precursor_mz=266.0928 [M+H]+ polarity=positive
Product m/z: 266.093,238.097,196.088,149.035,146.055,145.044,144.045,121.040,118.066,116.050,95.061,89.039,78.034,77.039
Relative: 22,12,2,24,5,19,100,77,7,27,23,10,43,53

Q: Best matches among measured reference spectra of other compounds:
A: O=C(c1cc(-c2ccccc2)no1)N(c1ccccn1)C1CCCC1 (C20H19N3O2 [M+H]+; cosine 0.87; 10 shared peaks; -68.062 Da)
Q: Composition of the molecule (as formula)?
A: C15H11N3O2
Q: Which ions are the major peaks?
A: 144.045 C9H6NO+, 121.040 C6H5N2O+, 77.039 C6H5+
Q: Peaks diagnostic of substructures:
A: 77.039 = phenyl
Q: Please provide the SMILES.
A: O=C(Nc1ccccn1)c1cc(-c2ccccc2)no1
Q: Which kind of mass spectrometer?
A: Bruker timsTOF Pro 2
Q: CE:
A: 20/40/60 eV combined
Q: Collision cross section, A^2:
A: 163.0
